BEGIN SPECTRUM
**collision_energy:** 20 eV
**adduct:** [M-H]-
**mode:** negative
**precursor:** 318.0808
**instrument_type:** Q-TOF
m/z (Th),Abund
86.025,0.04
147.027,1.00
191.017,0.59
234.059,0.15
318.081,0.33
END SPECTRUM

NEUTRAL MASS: 319.0878
FORMULA: C16H17NO4S
RDBE: 9
GROUPS: carboxylic acid; amide; benzene ring; morpholine; thiophene
SMILES: Cc1c(C(=O)N2CCOC(CC(=O)O)C2)sc2ccccc12
